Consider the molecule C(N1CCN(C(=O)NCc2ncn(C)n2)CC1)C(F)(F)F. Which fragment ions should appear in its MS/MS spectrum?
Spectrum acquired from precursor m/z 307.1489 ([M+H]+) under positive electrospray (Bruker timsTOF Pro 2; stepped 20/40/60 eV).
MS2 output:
dominant, above 30% of base peak: 169.096, 139.062, 96.056
intermediate, 5-30%: 126.053, 195.075, 153.064, 307.149
minor, below 5%: 106.047, 110.022, 167.080
